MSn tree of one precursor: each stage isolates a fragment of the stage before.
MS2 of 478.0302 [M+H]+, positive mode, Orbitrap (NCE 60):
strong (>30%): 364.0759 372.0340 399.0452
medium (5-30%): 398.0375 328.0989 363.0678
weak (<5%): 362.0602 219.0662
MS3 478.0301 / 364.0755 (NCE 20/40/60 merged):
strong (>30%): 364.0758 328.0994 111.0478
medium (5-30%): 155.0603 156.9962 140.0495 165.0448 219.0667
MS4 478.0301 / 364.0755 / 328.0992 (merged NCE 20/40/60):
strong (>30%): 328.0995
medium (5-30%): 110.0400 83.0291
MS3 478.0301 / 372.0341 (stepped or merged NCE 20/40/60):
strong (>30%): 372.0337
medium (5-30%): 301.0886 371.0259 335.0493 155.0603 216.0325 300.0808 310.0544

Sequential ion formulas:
C20H15Cl2FN5O2S+, minus CH3ClO2S gives C19H12ClFN5+, minus ClH gives C19H11FN5+
Q: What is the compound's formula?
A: C20H14Cl2FN5O2S
Q: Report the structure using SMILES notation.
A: c1(Cl)cc(Nc2ncnc3ccc(-c4cnc(Cl)c(NS(C)(=O)=O)c4)cc23)ccc1F
